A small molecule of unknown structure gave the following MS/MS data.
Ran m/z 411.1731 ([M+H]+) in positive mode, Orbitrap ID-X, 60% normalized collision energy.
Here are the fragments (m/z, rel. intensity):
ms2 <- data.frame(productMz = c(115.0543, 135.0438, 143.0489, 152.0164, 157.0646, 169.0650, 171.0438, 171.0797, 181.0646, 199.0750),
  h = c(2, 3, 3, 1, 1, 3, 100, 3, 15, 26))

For [M+H]+ the neutral molecule weighs 411.1731 - 1.0073 = 410.1658.
Considering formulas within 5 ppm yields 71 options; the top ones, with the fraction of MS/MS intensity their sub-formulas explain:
C18H27ClN6OS +0.6 ppm, 100%
C17H27N6O2PS +1.1 ppm, 100%
C23H26N2O3S -1.4 ppm, 100%
C16H23FN8O2S +2.3 ppm, 100%
Tie-break: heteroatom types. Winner C23H26N2O3S (-1.4 ppm, RDBE 12); runner-up C18H27ClN6OS needs more element kinds.
Given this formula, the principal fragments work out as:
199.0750 C13H11O2+, loss of C10H16N2OS
181.0646 C13H9O+, loss of C10H18N2O2S
171.0438 C11H7O2+, loss of C12H20N2OS
143.0489 C10H7O+, loss of C13H20N2O2S
Everything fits CCOc1ccc2ccccc2c1C(=O)NCC(c1cccs1)N1CCOCC1, a C23H26N2O3S molecule.
